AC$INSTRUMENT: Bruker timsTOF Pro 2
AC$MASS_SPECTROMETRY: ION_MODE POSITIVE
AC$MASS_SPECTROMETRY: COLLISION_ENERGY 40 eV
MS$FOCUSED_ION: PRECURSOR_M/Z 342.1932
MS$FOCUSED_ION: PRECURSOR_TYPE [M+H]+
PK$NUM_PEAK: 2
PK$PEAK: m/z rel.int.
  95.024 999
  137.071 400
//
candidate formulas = C15H24FN5O3 (-1.2 ppm), C18H23N5O2 (+2.2 ppm), C14H28FNO7 (+2.8 ppm), C10H27N7O4S (+4.1 ppm); 32 CHNOPSFCl formulas within 10 ppm
formula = C18H23N5O2
precursor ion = C18H24N5O2+
fragments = 137.071 C7H9N2O+, 95.024 C4H3N2O+
rdbe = 10
groups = amide; pyridine; piperidine; pyrazole
smiles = CC(C)n1cc(C(=O)N2CCC(NC(=O)c3cccnc3)CC2)cn1
